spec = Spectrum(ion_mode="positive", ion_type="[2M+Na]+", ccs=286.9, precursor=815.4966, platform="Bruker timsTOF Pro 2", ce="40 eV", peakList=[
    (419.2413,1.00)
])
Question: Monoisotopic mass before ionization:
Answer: 396.2525
Question: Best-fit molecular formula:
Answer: C23H32N4O2
